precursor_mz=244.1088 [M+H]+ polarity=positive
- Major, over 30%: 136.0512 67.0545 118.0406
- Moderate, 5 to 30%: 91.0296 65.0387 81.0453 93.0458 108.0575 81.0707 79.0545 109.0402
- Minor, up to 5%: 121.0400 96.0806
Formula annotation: C13H13N3O2. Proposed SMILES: O=c1[nH]cccc1-c1noc(CC2C=CCC2)n1. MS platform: Bruker timsTOF Pro 2. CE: 40 eV. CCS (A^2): 154.9.
